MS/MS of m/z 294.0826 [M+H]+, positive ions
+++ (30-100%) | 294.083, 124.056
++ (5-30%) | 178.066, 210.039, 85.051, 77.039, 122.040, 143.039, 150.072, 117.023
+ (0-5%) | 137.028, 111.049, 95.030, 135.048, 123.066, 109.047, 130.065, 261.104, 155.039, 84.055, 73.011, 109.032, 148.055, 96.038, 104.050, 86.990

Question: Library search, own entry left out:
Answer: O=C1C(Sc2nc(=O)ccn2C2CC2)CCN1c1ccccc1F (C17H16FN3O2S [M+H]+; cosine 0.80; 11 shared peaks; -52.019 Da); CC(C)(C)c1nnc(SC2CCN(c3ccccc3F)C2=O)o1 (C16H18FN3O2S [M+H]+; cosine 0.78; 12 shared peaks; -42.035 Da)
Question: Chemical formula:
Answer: C12H12FN5OS
Question: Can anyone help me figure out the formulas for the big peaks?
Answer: 210.039 C10H9FNOS+, 178.066 C10H9FNO+, 150.072 C9H9FN+, 143.039 C4H7N4S+, 124.056 C7H7FN+, 122.040 C7H5FN+, 85.051 C2H5N4+, 77.039 C6H5+
Question: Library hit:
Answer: 3-[(5-amino-4H-1,2,4-triazol-3-yl)sulfanyl]-1-(2-fluorophenyl)pyrrolidin-2-one
Question: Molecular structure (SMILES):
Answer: Nc1nnc(SC2CCN(c3ccccc3F)C2=O)[nH]1
Question: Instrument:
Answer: Bruker timsTOF Pro 2
Question: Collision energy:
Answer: 20/40/60 eV combined
Question: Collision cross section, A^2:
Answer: 166.2
